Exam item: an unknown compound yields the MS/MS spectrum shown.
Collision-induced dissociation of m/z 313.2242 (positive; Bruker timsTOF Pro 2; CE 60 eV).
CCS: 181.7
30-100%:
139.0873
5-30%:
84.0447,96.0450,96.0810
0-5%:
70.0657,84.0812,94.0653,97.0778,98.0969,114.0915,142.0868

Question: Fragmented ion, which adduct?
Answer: [M+H]+
Question: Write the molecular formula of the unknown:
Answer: C15H28N4O3
Question: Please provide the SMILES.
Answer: CNC(=O)CN1CCC(NC(=O)N2CC(C)OC(C)C2)CC1
Question: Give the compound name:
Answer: 2,6-dimethyl-N-{1-[(methylcarbamoyl)methyl]piperidin-4-yl}morpholine-4-carboxamide
